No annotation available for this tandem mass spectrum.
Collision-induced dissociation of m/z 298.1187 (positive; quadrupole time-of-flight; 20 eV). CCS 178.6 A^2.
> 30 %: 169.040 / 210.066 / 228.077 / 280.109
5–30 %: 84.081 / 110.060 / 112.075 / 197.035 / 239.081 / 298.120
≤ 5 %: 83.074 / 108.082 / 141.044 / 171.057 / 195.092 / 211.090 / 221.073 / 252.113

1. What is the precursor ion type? [M+H]+
2. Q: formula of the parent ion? C16H16N3O3+
3. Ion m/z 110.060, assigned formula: C6H8NO+
4. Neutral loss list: H2O (water) to 280.109; C4H8O2 (C4H8O2) to 210.066
5. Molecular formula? C16H15N3O3
6. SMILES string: CN(C(=O)c1cc(-c2cccc(C#N)c2)no1)C1CC(O)C1
7. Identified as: 3-(3-cyanophenyl)-N-(3-hydroxycyclobutyl)-N-methyl-1,2-oxazole-5-carboxamide
